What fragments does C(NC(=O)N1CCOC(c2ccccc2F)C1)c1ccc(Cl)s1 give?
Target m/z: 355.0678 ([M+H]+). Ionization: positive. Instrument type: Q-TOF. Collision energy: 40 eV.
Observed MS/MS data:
70.0283/30% (C3H4NO+), 72.0440/14% (C3H6NO+), 91.0538/3% (C7H7+), 103.0544/5% (C8H7+), 109.0449/10% (C7H6F+), 118.0653/4% (C8H8N+)
121.0445/4% (C8H6F+), 123.0605/7% (C8H8F+), 130.9719/100% (C5H4ClS+), 136.0558/7% (C8H7FN+), 137.0638/7%, 138.0716/10% (C8H9FN+)
139.0557/11% (C8H8FO+), 147.0609/5% (C10H8F+), 162.0709/4% (C10H9FN+), 164.0872/19% (C10H11FN+), 180.0827/6% (C10H11FNO+), 182.0977/28% (C10H13FNO+)
208.0770/24% (C11H11FNO2+)
CCS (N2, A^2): 180.4
